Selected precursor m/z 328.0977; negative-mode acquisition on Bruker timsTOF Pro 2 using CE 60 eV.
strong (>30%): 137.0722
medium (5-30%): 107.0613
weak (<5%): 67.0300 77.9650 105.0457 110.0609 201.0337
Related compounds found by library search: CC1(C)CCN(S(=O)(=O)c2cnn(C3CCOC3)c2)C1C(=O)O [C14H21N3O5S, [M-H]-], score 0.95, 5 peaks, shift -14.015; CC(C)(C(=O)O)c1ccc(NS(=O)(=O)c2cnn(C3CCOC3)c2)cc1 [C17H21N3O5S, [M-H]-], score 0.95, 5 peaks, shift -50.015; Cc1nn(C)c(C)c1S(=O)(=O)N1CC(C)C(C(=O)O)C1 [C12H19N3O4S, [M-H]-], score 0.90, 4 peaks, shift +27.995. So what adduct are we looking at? [M-H]-. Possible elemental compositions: C13H25ClFNOS2 (-0.1 ppm), C13H19N3O5S (+1.3 ppm), C13H16FN3O6 (+8.1 ppm); 60 CHNOPSFCl formulas within 10 ppm. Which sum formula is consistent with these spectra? C13H19N3O5S. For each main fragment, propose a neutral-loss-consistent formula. 201.0337 C7H9N2O3S-; 137.0722 C7H9N2O-; 107.0613 C6H7N2-. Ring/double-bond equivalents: 6. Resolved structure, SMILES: O=S(=O)(NC(CC(=C)C)C(=O)O)c1cnn(C2CCOC2)c1.
